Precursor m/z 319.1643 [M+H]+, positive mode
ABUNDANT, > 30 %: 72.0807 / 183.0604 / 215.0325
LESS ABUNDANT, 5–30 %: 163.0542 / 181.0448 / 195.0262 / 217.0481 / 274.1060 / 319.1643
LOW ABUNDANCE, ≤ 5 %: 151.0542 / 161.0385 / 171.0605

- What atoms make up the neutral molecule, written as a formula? C18H23FN2S
- Fragment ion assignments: 274.1060 C16H17FNS+; 217.0481 C13H10FS+; 215.0325 C13H8FS+; 195.0262 C13H7S+; 72.0807 C4H10N+
- Structural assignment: c1ccc(Sc2ccccc2CN(C)CCN(C)C)c(F)c1
- Instrument: Orbitrap ID-X, MSn scans merged into one pseudo-MS2
- Collision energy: NCE 20/30/40/60 merged
